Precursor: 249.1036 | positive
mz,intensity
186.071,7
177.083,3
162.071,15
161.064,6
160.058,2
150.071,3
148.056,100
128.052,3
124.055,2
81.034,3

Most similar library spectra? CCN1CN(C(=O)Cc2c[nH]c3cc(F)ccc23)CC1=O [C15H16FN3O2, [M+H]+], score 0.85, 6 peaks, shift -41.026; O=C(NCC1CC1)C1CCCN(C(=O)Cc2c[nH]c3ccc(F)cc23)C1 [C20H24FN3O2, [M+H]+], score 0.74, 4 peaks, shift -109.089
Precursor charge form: [M+H]+
What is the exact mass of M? 248.0961
Formulas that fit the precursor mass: C13H13FN2O2 (+0.9 ppm), C8H16F4N2S (-2.9 ppm), C16H12N2O (+5.5 ppm), C6H10F2N8O (+7.1 ppm); 17 CHNOPSFCl formulas within 10 ppm
From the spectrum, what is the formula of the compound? C13H13FN2O2
Write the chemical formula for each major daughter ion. 186.071 C12H9FN+, 162.071 C10H9FN+, 148.056 C9H7FN+
Total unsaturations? 8
Which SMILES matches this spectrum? NC(=O)CN(Cc1ccco1)c1cccc(F)c1
Instrument: Bruker timsTOF Pro 2
CE: 40 eV
CCS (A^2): 151.6
